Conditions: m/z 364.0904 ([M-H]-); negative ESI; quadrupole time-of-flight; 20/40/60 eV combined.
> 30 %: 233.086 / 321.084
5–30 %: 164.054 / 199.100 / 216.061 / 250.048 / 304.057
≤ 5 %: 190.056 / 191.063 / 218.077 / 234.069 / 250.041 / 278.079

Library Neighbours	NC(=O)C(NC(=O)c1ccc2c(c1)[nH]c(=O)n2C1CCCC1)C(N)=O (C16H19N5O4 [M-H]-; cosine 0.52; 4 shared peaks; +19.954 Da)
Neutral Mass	365.0980
Formula	C15H19N5O2S2
Groups	amide, imide, urea, thioether, thiophene, pyrimidine
Smiles	CC(Sc1nc(N)c2c3c(sc2n1)CCCCC3)C(=O)NC(N)=O
